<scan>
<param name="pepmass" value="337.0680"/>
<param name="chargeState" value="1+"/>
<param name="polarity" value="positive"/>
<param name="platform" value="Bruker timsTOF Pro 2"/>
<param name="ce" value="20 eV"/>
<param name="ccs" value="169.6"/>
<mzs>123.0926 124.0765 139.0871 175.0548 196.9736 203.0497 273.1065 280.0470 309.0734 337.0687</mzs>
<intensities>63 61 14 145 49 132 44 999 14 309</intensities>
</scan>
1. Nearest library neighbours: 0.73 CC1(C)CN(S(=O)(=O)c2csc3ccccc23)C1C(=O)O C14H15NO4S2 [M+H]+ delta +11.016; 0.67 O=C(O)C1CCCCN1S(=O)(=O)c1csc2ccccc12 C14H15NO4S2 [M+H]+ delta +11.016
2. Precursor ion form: [M+H]+
3. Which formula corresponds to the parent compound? C15H16N2O3S2
4. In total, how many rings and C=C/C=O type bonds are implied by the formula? 9
5. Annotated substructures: lactam; sulfonamide; benzene ring; pyrrolidine; thiophene
6. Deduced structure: O=C1NCCC12CCCN2S(=O)(=O)c1csc2ccccc12
